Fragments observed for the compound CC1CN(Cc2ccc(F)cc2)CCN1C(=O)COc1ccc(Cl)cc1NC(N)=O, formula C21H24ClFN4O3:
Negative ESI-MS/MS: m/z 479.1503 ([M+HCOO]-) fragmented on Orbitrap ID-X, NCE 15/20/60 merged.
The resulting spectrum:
+++ above 30% of base peak at m/z 433.1421.
++ 5-30% at m/z 270.0524, 182.0009, 154.0061, 140.9983, 126.0112, 41.9981.
+ below 5% at m/z 390.1381, 253.0498, 44.9978.
